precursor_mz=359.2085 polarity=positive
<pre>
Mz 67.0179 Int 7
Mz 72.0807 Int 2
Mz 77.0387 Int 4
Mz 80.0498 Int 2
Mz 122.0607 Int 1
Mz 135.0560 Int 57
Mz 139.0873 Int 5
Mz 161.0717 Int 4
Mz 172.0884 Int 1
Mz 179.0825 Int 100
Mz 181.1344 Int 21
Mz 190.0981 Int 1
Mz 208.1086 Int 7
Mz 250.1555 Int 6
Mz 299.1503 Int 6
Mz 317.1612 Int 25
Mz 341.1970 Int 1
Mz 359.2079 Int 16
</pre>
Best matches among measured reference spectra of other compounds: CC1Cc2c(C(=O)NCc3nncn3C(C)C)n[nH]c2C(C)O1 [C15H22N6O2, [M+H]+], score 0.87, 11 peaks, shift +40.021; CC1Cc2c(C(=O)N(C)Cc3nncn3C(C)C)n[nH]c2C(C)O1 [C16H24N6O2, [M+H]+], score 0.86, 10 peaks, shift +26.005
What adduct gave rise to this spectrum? [M+H]+
Composition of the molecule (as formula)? C19H26N4O3
Report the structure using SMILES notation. CC1Cc2c(C(=O)N(Cc3cc(C4CC4)on3)C(C)C)n[nH]c2C(C)O1
MS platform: Bruker timsTOF Pro 2
CE: stepped 20/40/60 eV
CCS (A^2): 192.1
